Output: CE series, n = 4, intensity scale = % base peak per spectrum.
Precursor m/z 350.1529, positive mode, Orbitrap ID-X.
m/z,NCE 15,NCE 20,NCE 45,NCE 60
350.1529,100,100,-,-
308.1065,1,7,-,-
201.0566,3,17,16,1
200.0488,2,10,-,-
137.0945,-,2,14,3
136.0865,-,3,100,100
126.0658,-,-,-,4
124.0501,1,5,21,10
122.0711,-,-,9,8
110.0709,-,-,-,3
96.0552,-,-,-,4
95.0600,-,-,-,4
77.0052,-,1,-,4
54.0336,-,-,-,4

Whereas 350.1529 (C17H24N3O3S+) is the most intense fragment under gentle conditions, 136.0865 (C7H10N3+) prevails under harsh ones.
Question: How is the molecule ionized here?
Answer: [M+H]+
Question: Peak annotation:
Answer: 201.0566 C7H11N3O2S+; 137.0945 C7H11N3+; 136.0865 C7H10N3+; 124.0501 C5H6N3O+
Question: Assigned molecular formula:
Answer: C17H23N3O3S
Question: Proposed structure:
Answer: Cc1ccc(C(C)C)c(OCc2nnc3n2CCS(=O)(=O)CC3)c1
